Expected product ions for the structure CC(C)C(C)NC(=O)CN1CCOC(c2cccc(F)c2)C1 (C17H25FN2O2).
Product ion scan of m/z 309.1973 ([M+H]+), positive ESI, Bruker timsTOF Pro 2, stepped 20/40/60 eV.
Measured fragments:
strong (>30%): 309.1977 [C17H26FN2O2+] 194.0984 [C11H13FNO+]
medium (5-30%): 171.1504 [C9H19N2O+] 164.0881 [C10H11FN+] 149.0647 [C9H8FN+] 148.0572 [C9H7FN+] 136.0569 [C8H7FN+] 135.0549 123.0614 [C8H8F+] 109.0457 [C7H6F+] 103.0550 101.0717 [C4H9N2O+]
